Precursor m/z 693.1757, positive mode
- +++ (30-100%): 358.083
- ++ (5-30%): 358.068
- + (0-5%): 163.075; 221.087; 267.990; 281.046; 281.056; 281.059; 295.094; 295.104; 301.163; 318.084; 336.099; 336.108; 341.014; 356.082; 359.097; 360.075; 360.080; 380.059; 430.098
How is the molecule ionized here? [2M+Na]+
MolecularFormula: C15H17N3O4S
Predicted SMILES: CC(C)c1ccc(C(=O)O)cc1S(=O)(=O)NCc1cccnn1
Which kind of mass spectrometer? Bruker timsTOF Pro 2
Which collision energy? 20/40/60 eV combined
Collision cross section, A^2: 247.2
